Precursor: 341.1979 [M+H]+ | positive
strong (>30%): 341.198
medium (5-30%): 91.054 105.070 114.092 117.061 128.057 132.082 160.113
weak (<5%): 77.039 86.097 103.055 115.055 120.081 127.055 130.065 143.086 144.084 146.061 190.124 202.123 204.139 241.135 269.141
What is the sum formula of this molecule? C19H24N4O2. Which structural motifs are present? amide, benzene ring, morpholine. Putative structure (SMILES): c1(C2CC2)cn(CC(=O)N2CC(c3ccccc3)OCC2(C)C)nn1. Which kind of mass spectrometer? Bruker timsTOF Pro 2. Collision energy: stepped 20/40/60 eV. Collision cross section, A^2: 187.6.
